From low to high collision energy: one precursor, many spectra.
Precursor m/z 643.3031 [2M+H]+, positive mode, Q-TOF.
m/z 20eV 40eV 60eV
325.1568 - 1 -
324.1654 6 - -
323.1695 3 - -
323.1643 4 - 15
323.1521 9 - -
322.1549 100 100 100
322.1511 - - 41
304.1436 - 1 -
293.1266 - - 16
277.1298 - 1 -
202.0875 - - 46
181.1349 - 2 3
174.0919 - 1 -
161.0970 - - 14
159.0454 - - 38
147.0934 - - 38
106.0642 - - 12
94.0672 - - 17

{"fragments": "322.1549 C19H20N3O2+, 202.0875 C12H12NO2+, 159.0454 C10H7O2+, 147.0934 C9H11N2+, 94.0672 C6H8N+", "formula": "C19H19N3O2", "smiles": "Cc1ccc2oc(C(=O)N3CCNCC3c3cccnc3)cc2c1"}
